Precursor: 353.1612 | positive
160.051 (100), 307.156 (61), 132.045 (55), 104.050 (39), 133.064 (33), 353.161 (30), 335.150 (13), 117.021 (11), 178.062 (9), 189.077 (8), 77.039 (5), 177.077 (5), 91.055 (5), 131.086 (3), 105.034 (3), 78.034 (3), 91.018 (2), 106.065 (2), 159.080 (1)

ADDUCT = [M+H]+
FORMULA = C19H20N4O3
PRECURSOR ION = C19H21N4O3+
NEUTRAL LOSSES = CH2O2 (formic acid (or H2O + CO)) to 307.156
DIAGNOSTIC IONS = 105.034 = benzoyl, 77.039 = phenyl
SMILES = CCC(CNC(=O)c1ccc2c(c1)nnn2C)(C(=O)O)c1ccccc1
NAME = 2-{[(1-methyl-1H-1,2,3-benzotriazol-5-yl)formamido]methyl}-2-phenylbutanoic acid
INSTRUMENT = Bruker timsTOF Pro 2
COLLISION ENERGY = stepped 20/40/60 eV
CCS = 183.7
